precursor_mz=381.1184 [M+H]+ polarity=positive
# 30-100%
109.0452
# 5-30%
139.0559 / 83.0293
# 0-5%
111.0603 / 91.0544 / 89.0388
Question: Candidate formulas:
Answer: C15H21FO10 (-2.0 ppm), C19H19ClF2N2O2 (+2.1 ppm), C14H24F4O3S2 (+2.2 ppm), C17H23F3O2S2 (+5.2 ppm), C20H14F2N4O2 (+6.9 ppm); 153 CHNOPSFCl formulas within 10 ppm
Question: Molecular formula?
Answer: C19H19ClF2N2O2
Question: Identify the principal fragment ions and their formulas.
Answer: 139.0559 C8H8FO+, 111.0603 C7H8F+, 109.0452 C7H6F+, 83.0293 C5H4F+
Question: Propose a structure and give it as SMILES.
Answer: COc1ccc(F)cc1CN1CCN(C(=O)c2ccc(Cl)cc2F)CC1
Question: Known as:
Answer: 1-(4-chloro-2-fluorobenzoyl)-4-[(5-fluoro-2-methoxyphenyl)methyl]piperazine
Question: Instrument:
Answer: Bruker timsTOF Pro 2
Question: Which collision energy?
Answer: 60 eV
Question: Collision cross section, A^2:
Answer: 190.6
